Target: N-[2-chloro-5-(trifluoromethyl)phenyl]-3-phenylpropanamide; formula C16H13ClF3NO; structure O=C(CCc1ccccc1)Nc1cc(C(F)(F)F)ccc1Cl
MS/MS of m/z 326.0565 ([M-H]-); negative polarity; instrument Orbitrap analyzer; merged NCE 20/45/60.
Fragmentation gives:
91.042	6 [C6H5N-]
193.998	34 [C7H4ClF3N-]
216.081	13
218.096	22
243.037	5
326.054	100 [C16H12ClF3NO-]
